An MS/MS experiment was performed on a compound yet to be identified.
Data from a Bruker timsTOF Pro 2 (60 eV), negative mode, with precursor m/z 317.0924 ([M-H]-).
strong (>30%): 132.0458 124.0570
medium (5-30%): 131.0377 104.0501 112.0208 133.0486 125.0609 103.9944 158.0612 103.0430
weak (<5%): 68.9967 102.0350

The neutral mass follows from [M-H]- as 317.0924 + 1.0073 = 318.0997 Da.
Mass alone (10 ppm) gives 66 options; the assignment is C14H14F4N2O2, error +1.7 ppm, RDBE 7.
Assigned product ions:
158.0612 C10H8NO-, loss of C4H5F4NO
132.0458 C8H6NO-, loss of C6H7F4NO
131.0377 C8H5NO-, loss of C6H8F4NO
124.0570 C7H7FN-, loss of C7H6F3NO2
112.0208 C5H3FNO-, loss of C9H10F3NO
104.0501 C7H6N-, loss of C7H7F4NO2
103.9944 C3F2NO-, loss of C11H13F2NO
Identified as Cc1ccc(F)c(NC(=O)C2CC(=O)N(CC(F)(F)F)C2)c1 (molecular formula C14H14F4N2O2).
